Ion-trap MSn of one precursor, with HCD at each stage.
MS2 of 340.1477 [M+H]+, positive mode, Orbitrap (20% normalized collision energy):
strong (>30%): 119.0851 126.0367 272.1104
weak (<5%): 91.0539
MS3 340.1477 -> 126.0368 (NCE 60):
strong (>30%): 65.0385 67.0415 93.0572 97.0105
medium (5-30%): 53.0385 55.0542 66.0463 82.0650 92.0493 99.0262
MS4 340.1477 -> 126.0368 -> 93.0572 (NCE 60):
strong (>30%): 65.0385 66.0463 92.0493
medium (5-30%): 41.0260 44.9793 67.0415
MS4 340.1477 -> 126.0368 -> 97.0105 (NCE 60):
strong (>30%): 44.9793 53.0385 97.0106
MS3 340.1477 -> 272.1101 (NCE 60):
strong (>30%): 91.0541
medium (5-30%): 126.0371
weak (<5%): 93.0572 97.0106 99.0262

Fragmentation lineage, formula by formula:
C19H22N3OS+ -(C13H14N2O)-> C6H8NS+ -(HS)-> C6H7N+
C19H22N3OS+ -(C13H14N2O)-> C6H8NS+ -(CH3N)-> C5H5S+
C19H22N3OS+ -(C3H4N2)-> C16H18NOS+
{"formula": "C19H21N3OS", "smiles": "CCC(C(=O)NCC(c1ccsc1)n1cccn1)c1ccccc1"}
